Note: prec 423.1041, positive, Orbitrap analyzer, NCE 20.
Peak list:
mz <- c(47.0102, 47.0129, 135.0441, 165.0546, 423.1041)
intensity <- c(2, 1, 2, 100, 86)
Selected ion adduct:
[M+H]+
Which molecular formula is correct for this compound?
C19H22N2O5S2
Predicted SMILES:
COc1cc(OC)cc(C(=O)N2CC3CC2CC3NS(=O)(=O)c2cccs2)c1
